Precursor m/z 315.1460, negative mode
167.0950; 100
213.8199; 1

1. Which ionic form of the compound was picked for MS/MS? [M-H]-
2. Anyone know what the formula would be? C16H20N4O3
3. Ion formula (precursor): C16H19N4O3-
4. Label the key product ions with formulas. 167.0950 C7H11N4O-
5. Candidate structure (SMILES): COc1ccccc1CC(=O)NC1CCOC1c1nc(C)n[nH]1
6. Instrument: Bruker timsTOF Pro 2
7. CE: 40 eV
8. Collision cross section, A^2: 179.9
